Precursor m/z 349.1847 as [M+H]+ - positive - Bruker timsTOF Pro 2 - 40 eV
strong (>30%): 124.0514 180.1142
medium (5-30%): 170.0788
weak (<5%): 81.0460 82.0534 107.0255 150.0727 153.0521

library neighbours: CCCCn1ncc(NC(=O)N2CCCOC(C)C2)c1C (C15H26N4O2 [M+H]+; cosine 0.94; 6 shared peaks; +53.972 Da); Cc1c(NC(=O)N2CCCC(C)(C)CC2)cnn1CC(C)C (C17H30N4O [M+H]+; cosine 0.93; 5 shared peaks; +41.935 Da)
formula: C18H22F2N4O
smiles: CCCCn1ncc(NC(=O)N2CCc3c(F)ccc(F)c3C2)c1C
